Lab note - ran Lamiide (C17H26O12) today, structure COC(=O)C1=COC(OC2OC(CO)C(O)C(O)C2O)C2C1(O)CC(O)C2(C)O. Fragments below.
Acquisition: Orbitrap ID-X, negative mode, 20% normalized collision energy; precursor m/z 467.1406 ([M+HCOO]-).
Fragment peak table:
strong (>30%): 223.0607 [C11H11O5-] 179.0560 [C6H11O6-] 89.0244 [C3H5O3-]
medium (5-30%): 385.1121 [C17H21O10-] 241.0711 [C11H13O6-] 161.0456 [C6H9O5-] 119.0351 [C4H7O4-] 101.0245 [C4H5O3-]
